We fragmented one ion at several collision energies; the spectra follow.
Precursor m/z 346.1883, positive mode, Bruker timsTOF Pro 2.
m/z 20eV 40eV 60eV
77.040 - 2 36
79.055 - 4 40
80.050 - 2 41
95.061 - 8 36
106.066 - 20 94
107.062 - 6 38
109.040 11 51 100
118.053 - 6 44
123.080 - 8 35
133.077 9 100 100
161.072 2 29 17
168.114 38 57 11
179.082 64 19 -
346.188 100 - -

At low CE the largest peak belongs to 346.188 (C17H24N5O3+); by high CE, 133.077 (C8H9N2+) is largest.
Question: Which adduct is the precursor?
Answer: [M+H]+
Question: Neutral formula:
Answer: C17H23N5O3
Question: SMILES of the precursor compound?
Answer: Cn1cc(C2CN(C(=O)c3c[nH]nc3C3CCOCC3)CCO2)cn1
